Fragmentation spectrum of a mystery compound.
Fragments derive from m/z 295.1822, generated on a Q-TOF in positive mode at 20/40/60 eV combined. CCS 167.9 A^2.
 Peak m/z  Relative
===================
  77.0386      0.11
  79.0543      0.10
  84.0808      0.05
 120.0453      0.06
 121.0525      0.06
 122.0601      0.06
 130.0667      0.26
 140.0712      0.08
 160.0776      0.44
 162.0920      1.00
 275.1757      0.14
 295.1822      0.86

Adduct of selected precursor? [M+H]+. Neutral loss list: FH (hydrogen fluoride) to 275.1757. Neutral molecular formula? C16H23FN2O2. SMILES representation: Cc1cc(C(=O)N2CCCC(F)(CO)C2)c(C)n1C1CC1.
